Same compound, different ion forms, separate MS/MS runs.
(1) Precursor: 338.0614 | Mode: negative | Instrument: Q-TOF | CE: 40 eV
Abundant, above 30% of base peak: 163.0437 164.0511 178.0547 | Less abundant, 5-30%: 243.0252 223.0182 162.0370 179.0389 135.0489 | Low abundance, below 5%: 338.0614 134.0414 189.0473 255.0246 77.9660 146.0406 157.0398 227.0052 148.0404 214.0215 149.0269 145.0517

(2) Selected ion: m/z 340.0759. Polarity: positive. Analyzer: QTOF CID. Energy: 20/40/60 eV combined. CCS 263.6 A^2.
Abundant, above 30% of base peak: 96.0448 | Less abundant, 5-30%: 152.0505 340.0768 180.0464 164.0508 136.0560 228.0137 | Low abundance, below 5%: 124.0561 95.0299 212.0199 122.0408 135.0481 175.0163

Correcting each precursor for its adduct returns 339.0687 from 338.0614 as [M-H]-; 339.0686 from 340.0759 as [M+H]+.
1. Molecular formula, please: C14H14FN3O4S
2. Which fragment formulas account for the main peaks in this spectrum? from the [M-H]- precursor, 243.0252 C9H8FN2O3S-; 223.0182 C9H7N2O3S-; 162.0370 C9H5FNO-
3. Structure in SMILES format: c1c2c(cc(F)c1S(=O)(=O)NCc1ncc(C)o1)NC(=O)CC2
